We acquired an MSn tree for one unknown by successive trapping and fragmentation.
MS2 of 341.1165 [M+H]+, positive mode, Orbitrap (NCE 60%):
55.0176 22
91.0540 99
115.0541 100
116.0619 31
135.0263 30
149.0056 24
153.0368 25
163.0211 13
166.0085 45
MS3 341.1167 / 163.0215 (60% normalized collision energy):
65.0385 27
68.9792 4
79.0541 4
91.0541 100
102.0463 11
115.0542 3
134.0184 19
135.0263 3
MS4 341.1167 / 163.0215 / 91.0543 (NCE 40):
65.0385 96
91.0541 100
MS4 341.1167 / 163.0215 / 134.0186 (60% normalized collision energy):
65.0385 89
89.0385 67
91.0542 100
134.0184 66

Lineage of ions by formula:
C15H21N2O5S+, minus C6H14N2O4 gives C9H7OS+, minus CHO gives C8H6S+
1. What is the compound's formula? C15H20N2O5S
2. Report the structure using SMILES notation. CC(C)c1ccc(C(=O)O)cc1S(=O)(=O)N1CCNC(=O)CC1
